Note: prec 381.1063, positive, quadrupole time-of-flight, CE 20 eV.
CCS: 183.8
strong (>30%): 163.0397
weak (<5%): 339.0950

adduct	[M+H]+
formula	C18H15F3N2O4
precursor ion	C18H16F3N2O4+
fragments	339.0950 C16H14F3N2O3+
neutral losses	C2H2O (ketene) to 339.0950
name	N-[2-acetamido-5-(trifluoromethyl)phenyl]-2,3-dihydro-1,4-benzodioxine-5-carboxamide
smiles	CC(=O)Nc1ccc(C(F)(F)F)cc1NC(=O)c1cccc2c1OCCO2
